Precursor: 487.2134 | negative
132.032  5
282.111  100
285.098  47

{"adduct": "[M-H]-", "formula": "C23H32N6O4S", "class": "Benzenoids > Benzene and substituted derivatives > Benzenesulfonamides", "smiles": "CCCc1nc(C)c2c(=O)nc(-c3cc(S(=O)(=O)N4CCN(CC)CC4)ccc3OCC)[nH]n12", "instrument": "Orbitrap ID-X", "collision_energy": "NCE 60%"}
